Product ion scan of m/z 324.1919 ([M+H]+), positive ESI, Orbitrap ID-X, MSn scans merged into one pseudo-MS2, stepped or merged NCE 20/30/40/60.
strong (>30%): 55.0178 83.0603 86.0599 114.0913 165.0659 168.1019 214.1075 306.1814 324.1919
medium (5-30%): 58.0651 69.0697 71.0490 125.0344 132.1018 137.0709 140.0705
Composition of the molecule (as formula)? C16H25N3O4
What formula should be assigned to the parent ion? C16H26N3O4+
Output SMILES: O=C(CCc1nc(C2CCCC2)no1)N1CCOCC1CCO
